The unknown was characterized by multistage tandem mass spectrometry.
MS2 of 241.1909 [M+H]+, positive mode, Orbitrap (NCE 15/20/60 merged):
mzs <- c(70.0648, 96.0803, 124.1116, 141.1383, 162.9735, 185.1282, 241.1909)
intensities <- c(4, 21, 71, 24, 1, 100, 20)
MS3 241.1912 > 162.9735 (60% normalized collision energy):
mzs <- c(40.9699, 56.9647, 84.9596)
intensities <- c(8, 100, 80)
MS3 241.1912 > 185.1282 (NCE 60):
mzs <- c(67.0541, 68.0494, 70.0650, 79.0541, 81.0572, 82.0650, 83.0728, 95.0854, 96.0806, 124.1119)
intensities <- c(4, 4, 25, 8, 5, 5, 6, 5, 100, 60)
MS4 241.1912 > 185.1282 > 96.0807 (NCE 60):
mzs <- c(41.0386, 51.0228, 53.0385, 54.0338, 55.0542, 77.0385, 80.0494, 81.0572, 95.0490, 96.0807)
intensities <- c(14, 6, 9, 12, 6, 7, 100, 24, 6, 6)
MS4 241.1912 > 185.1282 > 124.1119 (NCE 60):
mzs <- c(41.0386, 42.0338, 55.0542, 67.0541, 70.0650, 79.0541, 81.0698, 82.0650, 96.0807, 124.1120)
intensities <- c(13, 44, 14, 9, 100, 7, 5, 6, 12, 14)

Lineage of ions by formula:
C13H25N2O2+ -(C4H8)-> C9H17N2O2+ -(C3H7NO2)-> C6H10N+
C13H25N2O2+ -(C4H8)-> C9H17N2O2+ -(CH3NO2)-> C8H14N+
{"formula": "C13H24N2O2", "smiles": "N1(C(=O)OC(C)(C)C)CCCC12CCCNC2"}
